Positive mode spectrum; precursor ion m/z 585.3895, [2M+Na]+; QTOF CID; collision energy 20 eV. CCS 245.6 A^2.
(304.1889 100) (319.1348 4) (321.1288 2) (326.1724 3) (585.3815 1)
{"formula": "C16H27NO3", "fragments": "304.1889 C16H27NNaO3+"}
